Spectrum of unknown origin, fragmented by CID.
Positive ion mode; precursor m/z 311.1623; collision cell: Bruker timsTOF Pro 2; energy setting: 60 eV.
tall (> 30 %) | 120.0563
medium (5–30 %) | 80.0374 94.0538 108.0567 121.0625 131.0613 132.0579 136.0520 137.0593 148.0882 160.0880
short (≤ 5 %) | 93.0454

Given [M+H]+, one obtains M = 311.1623 - 1.0073 = 310.1550 Da.
Candidates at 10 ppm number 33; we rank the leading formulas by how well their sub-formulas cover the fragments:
C13H19FN6O2 -1.1 ppm, 92%
C16H18N6O +2.6 ppm, 92%
C14H23N4O2P -2.7 ppm, 92%
C15H23ClN4O -3.3 ppm, 92%
Tie-break: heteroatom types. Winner C16H18N6O (+2.6 ppm, RDBE 11); runner-up C13H19FN6O2 needs more element kinds.
Breaking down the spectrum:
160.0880 C9H10N3+, loss of C7H9N3O
148.0882 C8H10N3+, loss of C8H9N3O
136.0520 C6H6N3O+, loss of C10H13N3
132.0579 C7H6N3+, loss of C9H13N3O
131.0613 C8H7N2+, loss of C8H12N4O
120.0563 C6H6N3+, loss of C10H13N3O
108.0567 C5H6N3+, loss of C11H13N3O
94.0538 C5H6N2+, loss of C11H13N4O
80.0374 C4H4N2+, loss of C12H15N4O
So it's COC1CC(CNc2ccc(C#N)nc2)N(c2ccncn2)C1, which fits C16H18N6O.
Configuration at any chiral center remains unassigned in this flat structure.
